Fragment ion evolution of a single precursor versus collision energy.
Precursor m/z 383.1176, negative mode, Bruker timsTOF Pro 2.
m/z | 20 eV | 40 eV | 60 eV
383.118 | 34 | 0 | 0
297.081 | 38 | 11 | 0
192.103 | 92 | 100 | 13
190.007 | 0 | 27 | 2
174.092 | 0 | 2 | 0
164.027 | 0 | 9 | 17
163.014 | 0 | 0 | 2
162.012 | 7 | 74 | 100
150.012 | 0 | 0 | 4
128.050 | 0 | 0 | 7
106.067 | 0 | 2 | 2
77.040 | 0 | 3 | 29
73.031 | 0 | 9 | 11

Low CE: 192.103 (C11H14NO2-) most intense. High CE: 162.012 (C9H5ClN-) most intense.
Question: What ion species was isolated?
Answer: [M-H]-
Question: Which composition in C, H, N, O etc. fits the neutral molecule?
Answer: C21H21ClN2O3
Question: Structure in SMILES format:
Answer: CC(CN(Cc1ccccc1)C(=O)Cc1c[nH]c2cc(Cl)ccc12)C(=O)O
